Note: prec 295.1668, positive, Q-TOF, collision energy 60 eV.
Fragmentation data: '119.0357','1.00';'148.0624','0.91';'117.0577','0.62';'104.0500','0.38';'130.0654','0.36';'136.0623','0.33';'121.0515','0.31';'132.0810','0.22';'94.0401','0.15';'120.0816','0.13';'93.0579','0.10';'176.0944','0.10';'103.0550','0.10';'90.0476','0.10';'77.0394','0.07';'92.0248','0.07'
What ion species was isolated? [M+H]+. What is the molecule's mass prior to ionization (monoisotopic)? 294.1593. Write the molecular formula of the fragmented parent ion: C16H19N6+. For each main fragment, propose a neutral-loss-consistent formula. 148.0624 C6H6N5+, 119.0357 C5H3N4+, 117.0577 C8H7N+. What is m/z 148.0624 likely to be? C6H6N5+. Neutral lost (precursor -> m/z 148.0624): C10H13N. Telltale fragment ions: 136.0623 = protonated adenine. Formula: C16H18N6. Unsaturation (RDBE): 11. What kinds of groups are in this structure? aniline nitrogen; pyridine; imidazole; pyrimidine. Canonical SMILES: C(Nc1ncnc2c1ncn2CC)C1(c2ccncc2)CC1.
